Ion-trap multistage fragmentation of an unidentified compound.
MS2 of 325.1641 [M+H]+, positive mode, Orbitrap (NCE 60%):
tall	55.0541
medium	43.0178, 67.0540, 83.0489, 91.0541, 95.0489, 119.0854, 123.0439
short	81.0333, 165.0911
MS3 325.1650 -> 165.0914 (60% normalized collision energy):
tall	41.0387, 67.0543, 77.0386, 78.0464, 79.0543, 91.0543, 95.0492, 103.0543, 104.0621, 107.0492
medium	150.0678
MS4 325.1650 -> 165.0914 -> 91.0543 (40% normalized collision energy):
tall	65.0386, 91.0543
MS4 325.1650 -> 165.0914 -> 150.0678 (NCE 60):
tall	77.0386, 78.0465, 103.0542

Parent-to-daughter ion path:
C17H25O6+ -(C7H12O4)-> C10H13O2+ -(C3H6O2)-> C7H7+
C17H25O6+ -(C7H12O4)-> C10H13O2+ -(CH3)-> C9H10O2+
Q: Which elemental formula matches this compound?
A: C17H24O6
Q: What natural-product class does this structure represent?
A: Terpenoids > Sesquiterpenoids > Germacrane sesquiterpenoids
Q: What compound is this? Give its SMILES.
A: CC=C(C)C(=O)OC1C=C(CO)C(=O)C(OC(C)=O)C1C(C)C
